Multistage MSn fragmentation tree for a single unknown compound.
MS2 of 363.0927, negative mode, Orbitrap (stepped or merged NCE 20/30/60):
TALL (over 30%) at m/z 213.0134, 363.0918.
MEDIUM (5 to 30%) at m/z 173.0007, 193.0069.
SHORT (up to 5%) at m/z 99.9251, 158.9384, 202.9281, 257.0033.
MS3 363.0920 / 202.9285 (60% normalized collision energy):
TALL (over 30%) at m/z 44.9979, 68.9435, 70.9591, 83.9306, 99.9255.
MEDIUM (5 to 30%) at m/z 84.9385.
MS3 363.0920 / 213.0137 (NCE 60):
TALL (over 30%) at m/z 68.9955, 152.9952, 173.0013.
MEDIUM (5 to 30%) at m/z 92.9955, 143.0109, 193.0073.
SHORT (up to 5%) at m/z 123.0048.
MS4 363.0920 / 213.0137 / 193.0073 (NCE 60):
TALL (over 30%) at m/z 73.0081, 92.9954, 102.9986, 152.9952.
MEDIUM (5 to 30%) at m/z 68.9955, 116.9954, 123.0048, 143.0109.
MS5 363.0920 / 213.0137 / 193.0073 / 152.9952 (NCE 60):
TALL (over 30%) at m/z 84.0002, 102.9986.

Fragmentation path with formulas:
C16H13F6N2O-, minus C8H10N2O gives C8H3F6-, minus FH gives C8H2F5-
Adduct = [M-H]-
Formula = C16H14F6N2O
Smiles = O=C(NCCCn1cccc1)c1cc(C(F)(F)F)cc(C(F)(F)F)c1
